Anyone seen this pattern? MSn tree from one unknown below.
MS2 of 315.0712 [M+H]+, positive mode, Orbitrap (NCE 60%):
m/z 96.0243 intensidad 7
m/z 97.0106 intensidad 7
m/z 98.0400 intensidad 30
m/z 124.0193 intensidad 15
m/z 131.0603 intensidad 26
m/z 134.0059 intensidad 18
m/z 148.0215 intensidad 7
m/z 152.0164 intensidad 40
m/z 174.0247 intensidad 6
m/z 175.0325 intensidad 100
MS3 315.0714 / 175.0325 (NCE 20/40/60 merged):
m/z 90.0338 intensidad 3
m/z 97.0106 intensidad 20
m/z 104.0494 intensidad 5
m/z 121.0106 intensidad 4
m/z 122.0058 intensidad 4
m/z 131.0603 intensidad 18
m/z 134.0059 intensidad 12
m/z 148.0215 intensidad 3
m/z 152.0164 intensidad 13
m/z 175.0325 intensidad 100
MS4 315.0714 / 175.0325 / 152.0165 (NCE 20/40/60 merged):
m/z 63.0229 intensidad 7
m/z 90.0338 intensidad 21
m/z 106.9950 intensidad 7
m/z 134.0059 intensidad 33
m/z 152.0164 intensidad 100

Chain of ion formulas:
C15H12FN4OS+, minus C6H5FN2O gives C9H7N2S+
- Determine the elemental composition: C15H11FN4OS
- Output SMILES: O=C(NCc1nccnc1-c1cccs1)c1ccncc1F
